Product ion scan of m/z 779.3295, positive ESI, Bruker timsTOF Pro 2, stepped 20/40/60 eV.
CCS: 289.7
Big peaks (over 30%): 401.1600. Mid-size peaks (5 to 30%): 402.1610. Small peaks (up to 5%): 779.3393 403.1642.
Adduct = [2M+Na]+
Neutral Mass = 378.1692
Formula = C21H22N4O3
Precursor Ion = C42H44N8NaO6+
